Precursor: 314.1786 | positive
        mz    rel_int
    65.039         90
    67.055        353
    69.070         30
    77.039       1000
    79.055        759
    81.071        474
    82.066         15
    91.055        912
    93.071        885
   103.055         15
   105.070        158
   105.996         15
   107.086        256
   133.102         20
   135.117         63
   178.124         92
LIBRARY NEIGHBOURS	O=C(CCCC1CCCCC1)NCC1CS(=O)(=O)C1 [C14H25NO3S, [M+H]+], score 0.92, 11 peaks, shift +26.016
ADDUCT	[M+H]+
NEUTRAL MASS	313.1712
CANDIDATE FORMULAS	C16H27NO3S (+0.5 ppm), C14H29F2NS2 (+1.2 ppm), C16H24FNO4 (+7.6 ppm); 23 CHNOPSFCl formulas within 10 ppm
FORMULA	C16H27NO3S
FRAGMENTS	93.071 C7H9+, 91.055 C7H7+, 81.071 C6H9+, 79.055 C6H7+, 77.039 C6H5+
SMILES	CC(C)CS(=O)(=O)CC(=O)NC1CC2CC1C1CCCC21
INSTRUMENT	Bruker timsTOF Pro 2
COLLISION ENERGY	60 eV
CCS	180.2
